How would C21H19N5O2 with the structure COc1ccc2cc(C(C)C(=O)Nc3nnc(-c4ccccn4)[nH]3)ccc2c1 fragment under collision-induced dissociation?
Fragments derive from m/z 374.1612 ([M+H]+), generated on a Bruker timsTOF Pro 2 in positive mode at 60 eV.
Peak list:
strong (>30%): 107.0605 153.0699 [C12H9+] 154.0776 [C12H10+] 162.0777 [C7H8N5+] 170.0729 185.0964 [C13H13O+]
medium (5-30%): 105.0448 141.0701 [C11H9+] 142.0777 [C11H10+] 152.0625 [C12H8+] 155.0850 [C12H11+] 169.0652 [C12H9O+]
Collision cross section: 199.9
